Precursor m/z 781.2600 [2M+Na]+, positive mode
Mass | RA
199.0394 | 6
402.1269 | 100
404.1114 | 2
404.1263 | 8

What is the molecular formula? C18H22FN3O3S. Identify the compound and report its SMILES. O=S(=O)(C1CC1)N1CCCN(Cc2cc(-c3ccc(F)cc3)no2)CC1. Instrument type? Bruker timsTOF Pro 2. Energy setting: 60 eV. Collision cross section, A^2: 258.2.
